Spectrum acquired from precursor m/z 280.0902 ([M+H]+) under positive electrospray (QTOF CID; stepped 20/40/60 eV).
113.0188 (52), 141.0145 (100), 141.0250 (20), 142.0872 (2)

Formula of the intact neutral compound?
C13H11F2N3O2
IHD?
9
Functional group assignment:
amide; benzene ring; aryl fluoride
Structure, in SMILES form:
O=C(NCc1nc(C2CC2)no1)c1cccc(F)c1F
